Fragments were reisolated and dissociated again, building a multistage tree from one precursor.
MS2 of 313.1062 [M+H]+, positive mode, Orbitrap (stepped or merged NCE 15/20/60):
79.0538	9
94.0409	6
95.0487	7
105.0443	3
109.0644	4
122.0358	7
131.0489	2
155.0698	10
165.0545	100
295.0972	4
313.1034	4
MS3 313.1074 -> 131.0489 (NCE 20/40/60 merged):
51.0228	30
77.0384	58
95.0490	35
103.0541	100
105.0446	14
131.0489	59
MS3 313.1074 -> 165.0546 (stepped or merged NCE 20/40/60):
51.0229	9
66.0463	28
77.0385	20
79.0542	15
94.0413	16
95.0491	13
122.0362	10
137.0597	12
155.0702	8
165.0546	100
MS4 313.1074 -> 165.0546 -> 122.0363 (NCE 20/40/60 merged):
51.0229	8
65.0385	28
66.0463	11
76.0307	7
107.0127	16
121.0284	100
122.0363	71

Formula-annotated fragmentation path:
C18H17O5+ -(C9H10O4)-> C9H7O+
C18H17O5+ -(C9H8O2)-> C9H9O3+ -(C2H3O)-> C7H6O2+
FORMULA: C18H16O5
SMILES: COc1ccc(C(=O)CC2OC(=O)c3ccccc32)cc1OC
